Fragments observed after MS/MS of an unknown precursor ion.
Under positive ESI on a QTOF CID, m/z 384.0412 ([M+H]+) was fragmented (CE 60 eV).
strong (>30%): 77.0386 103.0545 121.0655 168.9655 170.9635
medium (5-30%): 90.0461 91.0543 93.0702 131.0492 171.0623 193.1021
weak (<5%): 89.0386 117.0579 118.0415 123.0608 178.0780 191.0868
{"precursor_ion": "C17H17BrF2NO2+", "formula": "C17H16BrF2NO2", "groups": "amide; benzene ring; aryl bromide", "smiles": "CC(NC(=O)Cc1ccc(Br)cc1)c1cccc(OC(F)F)c1"}
